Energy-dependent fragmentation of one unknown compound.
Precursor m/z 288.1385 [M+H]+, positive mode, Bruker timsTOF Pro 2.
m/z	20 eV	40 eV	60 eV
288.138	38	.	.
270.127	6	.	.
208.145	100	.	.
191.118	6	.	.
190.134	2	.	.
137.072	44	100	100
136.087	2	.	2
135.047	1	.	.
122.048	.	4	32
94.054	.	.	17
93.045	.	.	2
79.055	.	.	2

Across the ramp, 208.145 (C11H18N3O+) is the base peak at the low end and 137.072 (C7H9N2O+) at the high end.
Q: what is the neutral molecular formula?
C12H21N3O3S
Report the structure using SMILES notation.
CC(C)(CNC(=O)c1cc(C(C)C)[nH]n1)S(C)(=O)=O
